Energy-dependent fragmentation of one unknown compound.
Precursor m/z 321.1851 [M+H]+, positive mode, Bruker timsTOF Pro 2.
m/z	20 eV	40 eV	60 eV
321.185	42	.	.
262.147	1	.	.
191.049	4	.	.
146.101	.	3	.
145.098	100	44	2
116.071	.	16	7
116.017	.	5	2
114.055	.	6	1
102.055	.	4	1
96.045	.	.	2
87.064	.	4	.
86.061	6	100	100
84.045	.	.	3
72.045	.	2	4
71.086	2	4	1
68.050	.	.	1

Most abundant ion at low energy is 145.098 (C6H13N2O2+); at high energy it is 86.061 (C4H8NO+).
Q: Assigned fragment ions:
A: 145.098 C6H13N2O2+, 116.071 C5H10NO2+, 86.061 C4H8NO+
Q: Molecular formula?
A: C14H28N2O4S
Q: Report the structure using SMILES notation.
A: C1C(C(=O)NC)OCCN1S(=O)(=O)CC(C(C)C)C(C)C
